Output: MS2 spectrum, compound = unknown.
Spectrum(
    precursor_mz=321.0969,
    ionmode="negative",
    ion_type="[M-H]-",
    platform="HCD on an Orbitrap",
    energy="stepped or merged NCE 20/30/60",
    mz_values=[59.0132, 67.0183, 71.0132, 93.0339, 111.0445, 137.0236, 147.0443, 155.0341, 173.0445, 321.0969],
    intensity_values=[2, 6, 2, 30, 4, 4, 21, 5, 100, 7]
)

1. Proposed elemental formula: C16H18O7
2. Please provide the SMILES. O=C(C=Cc1ccccc1)OC1C(O)CC(O)(C(=O)O)CC1O
3. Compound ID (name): 4-O-Cinnamoylquinic acid
